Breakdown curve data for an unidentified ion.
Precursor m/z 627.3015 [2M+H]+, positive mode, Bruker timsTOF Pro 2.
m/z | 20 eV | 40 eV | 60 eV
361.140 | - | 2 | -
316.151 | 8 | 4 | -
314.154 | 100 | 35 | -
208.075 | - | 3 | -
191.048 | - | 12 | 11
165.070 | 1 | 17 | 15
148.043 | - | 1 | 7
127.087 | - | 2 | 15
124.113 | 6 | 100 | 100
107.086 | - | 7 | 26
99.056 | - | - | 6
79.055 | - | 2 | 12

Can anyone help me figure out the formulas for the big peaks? 191.048 C6H11N2O3S+; 127.087 C6H11N2O+; 124.113 C8H14N+; 107.086 C8H11+; 79.055 C6H7+. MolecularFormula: C14H23N3O3S. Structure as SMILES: O=C(NCCN1CCCS1(=O)=O)NC1C2C3CCC(C3)C12.
